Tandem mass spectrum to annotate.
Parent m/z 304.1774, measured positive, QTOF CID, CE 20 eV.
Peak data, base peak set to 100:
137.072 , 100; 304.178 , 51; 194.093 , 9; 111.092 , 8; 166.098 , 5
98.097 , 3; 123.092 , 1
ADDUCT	[M+H]+
FORMULA	C15H21N5O2
SMILES	Cc1nn(C)c(C)c1C(=O)N1CCCCCC1c1ncon1
